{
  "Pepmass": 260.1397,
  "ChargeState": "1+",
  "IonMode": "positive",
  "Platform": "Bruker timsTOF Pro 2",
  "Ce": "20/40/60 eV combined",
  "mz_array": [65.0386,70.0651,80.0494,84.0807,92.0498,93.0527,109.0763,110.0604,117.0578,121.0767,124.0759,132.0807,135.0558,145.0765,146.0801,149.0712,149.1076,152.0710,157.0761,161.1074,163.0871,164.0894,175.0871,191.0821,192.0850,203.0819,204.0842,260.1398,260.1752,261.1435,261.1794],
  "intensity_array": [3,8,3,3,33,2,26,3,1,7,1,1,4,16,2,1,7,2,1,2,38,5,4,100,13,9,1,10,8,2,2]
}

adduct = [M+H]+
formula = C14H17N3O2
smiles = C(=O)(Nc1cccc(C)n1)C1CC(=O)N(C2CC2)C1
